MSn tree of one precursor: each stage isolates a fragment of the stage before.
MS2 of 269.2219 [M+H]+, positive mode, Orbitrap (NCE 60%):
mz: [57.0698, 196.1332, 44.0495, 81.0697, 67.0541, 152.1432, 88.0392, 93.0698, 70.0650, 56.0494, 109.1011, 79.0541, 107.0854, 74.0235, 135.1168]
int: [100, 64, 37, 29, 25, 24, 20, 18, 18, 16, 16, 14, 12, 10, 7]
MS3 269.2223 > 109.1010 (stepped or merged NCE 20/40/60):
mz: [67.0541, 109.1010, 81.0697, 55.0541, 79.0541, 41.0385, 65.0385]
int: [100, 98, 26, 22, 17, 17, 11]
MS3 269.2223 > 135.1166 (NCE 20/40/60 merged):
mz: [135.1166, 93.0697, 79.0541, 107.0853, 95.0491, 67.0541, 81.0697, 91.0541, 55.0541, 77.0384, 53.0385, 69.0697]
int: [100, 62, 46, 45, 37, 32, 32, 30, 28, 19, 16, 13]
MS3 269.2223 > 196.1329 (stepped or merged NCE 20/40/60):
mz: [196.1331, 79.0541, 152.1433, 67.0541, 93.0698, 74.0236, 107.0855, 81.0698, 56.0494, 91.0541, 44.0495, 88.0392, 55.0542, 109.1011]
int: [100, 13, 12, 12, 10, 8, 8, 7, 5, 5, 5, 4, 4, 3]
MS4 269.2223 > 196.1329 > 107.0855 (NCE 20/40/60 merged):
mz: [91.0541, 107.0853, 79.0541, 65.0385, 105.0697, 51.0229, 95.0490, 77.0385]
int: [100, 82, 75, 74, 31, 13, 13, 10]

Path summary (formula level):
C15H29N2O2+ -(C7H16N2O2)-> C8H13+
C15H29N2O2+ -(C5H14N2O2)-> C10H15+
C15H29N2O2+ -(C4H11N)-> C11H18NO2+ -(C3H7NO2)-> C8H11+
Formula	C15H28N2O2
Smiles	CC(C)(C)OC(=O)N1CCC2(CCC(N)CC2)CC1
